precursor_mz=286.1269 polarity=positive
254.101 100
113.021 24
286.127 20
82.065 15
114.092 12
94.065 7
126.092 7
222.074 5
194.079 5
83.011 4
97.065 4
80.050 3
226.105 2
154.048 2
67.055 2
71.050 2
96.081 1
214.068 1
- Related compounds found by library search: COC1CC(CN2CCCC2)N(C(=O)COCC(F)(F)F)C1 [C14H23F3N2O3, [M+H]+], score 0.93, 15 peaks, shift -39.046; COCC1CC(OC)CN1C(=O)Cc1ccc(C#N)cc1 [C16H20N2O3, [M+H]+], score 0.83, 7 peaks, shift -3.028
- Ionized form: [M+H]+
- Molecule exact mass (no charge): 285.1188
- Which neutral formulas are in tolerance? C11H18F3NO4 (+2.9 ppm), C9H23N3O3S2 (+5.4 ppm), C13H19NO6 (-5.7 ppm), C10H20FNO7 (-9.7 ppm); 23 CHNOPSFCl formulas within 10 ppm
- What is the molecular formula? C11H18F3NO4
- Which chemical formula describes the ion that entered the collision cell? C11H19F3NO4+
- What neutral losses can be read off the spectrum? CH4O (methanol) to 254.101
- Any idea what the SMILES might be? COCC1CC(OC)CN1C(=O)COCC(F)(F)F
- MS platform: Bruker timsTOF Pro 2
- CE: 20/40/60 eV combined
- CCS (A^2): 153.7
